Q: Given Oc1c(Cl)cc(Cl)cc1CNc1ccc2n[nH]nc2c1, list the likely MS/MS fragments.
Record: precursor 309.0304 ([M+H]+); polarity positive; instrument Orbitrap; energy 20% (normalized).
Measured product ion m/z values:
#mass|RA|annotation
135.0666|1.00|C6H7N4+
174.9715|0.40|C7H5Cl2O+
309.0308|0.56|C13H11Cl2N4O+
